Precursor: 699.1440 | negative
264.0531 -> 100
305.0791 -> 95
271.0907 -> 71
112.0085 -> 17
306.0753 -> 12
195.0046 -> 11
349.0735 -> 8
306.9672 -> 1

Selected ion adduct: [2M-H]-. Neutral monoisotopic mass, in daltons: 350.0759. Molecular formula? C16H18N2O3S2. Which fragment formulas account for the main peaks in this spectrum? 305.0791 C15H17N2OS2-. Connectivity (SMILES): O=C(O)c1csc(CNC(=O)C2(c3cccs3)CCCCC2)n1. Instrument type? Bruker timsTOF Pro 2. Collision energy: 60 eV. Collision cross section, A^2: 254.5.
